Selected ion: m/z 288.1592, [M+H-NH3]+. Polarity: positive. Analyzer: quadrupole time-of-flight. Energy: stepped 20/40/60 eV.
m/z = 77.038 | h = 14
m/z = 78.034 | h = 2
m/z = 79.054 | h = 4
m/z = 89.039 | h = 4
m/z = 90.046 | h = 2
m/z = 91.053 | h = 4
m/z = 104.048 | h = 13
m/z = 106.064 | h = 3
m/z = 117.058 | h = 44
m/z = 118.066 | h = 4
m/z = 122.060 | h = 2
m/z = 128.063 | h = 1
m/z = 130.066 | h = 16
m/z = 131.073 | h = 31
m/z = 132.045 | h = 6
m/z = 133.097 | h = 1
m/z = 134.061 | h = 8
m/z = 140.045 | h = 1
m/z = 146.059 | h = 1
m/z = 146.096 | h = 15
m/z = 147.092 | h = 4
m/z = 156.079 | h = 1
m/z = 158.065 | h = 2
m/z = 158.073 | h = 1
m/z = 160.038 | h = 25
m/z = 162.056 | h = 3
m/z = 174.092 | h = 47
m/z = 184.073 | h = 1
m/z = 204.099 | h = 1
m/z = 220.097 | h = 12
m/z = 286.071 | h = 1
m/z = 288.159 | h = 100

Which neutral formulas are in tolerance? C17H24N2O3 (-0.7 ppm), C12H25ClN6O (+2.1 ppm), C10H24N8OS (-3.0 ppm), C12H24F4N2O2 (+3.6 ppm), C15H23F3N2O (+7.3 ppm); 16 CHNOPSFCl formulas within 10 ppm. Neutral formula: C17H24N2O3. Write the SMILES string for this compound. CCC(OC1CCCC1)C(=O)Nc1cc(C(N)=O)ccc1C. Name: 3-[2-(cyclopentyloxy)butanamido]-4-methylbenzamide.
